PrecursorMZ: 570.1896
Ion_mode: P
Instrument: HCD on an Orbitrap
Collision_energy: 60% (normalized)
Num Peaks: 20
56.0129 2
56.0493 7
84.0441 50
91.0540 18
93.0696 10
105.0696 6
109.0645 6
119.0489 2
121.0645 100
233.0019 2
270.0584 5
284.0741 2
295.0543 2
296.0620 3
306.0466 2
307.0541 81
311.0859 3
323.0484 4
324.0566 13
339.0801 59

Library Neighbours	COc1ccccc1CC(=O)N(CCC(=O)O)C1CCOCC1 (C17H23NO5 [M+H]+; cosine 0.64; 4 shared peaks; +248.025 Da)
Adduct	[M+H]+
Formula	C28H31N3O8S
Fragments	121.0645 C8H9O+; 109.0645 C7H9O+; 105.0696 C8H9+; 93.0696 C7H9+; 91.0540 C7H7+
Diagnostic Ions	91.0540 = benzyl/tropylium
Groups	carboxylic acid, methoxy, benzene ring, thiophene, pyrimidine
Smiles	COc1ccccc1C(Cn1c(=O)n(C(C)(C)C(=O)O)c(=O)c2c(C)c(-c3ncco3)sc21)OC1CCOCC1
Name	Firsocostat
